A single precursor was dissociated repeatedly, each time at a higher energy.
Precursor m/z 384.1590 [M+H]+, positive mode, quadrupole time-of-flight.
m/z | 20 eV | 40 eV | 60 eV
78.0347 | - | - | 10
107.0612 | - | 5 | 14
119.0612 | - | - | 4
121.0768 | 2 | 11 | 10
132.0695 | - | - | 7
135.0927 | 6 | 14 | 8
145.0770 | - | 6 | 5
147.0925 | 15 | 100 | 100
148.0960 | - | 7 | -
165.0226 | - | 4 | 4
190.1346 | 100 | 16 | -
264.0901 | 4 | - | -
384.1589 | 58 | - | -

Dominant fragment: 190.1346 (C11H16N3+) at low energy, 147.0925 (C9H11N2+) at high energy.
Fragments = 190.1346 C11H16N3+, 147.0925 C9H11N2+, 121.0768 C7H9N2+, 107.0612 C6H7N2+, 78.0347 C5H4N+
Formula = C20H22ClN5O
Smiles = Clc1ccc(-c2noc(CCN3CCCN(c4ccccn4)CC3)n2)cc1
